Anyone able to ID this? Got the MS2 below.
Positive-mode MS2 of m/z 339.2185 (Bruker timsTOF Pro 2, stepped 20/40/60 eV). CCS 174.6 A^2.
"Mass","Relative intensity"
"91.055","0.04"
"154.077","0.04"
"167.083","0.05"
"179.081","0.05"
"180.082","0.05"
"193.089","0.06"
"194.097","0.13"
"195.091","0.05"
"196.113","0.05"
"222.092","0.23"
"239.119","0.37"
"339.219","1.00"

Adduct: [M+H]+
Formula: C20H26N4O
Smiles: CN1CCN(Cc2cccc(NCc3cccc(C(N)=O)c3)c2)CC1
